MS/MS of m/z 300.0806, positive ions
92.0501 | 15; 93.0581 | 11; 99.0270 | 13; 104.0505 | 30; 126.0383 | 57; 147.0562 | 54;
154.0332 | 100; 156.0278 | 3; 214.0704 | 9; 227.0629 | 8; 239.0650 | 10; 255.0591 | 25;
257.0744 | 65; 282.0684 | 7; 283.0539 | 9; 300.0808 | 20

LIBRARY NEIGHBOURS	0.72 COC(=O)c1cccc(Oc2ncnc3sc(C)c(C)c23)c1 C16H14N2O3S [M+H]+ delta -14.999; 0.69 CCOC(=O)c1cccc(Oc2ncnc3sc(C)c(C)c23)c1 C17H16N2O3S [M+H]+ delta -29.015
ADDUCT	[M+H]+
FORMULA	C15H13N3O2S
GROUPS	amide; benzene ring; thiophene; pyrimidine
SMILES	Cc1sc2nc(-c3cccc(C(N)=O)c3)[nH]c(=O)c2c1C
INSTRUMENT	Bruker timsTOF Pro 2
COLLISION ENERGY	40 eV
CCS	170.9
